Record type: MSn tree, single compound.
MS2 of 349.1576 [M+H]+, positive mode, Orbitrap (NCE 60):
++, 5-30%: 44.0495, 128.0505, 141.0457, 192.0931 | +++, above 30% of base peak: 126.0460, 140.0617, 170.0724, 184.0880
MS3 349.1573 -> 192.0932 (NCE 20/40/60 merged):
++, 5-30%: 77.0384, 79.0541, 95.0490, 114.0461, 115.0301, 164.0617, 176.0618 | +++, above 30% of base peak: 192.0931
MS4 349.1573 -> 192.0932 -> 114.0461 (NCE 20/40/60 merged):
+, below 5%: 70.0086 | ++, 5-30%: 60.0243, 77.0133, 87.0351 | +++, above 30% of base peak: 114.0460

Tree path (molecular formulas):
C16H19F2N6O+ -(C6H8FN3O)-> C10H11FN3+ -(C6H6)-> C4H5FN3+
Formula: C16H18F2N6O. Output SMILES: CCc1nc(N2CC3CN(c4ncc(F)cn4)CC3C2)[nH]c(=O)c1F.
